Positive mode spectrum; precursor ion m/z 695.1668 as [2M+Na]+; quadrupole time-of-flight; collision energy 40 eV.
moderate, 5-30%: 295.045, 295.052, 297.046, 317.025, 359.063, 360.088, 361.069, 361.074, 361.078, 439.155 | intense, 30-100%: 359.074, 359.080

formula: C16H17ClN2O4
name: propan-2-yl 4-chloro-3-(2,4-dimethyl-1,3-oxazole-5-amido)benzoate
smiles: Cc1nc(C)c(C(=O)Nc2cc(C(=O)OC(C)C)ccc2Cl)o1
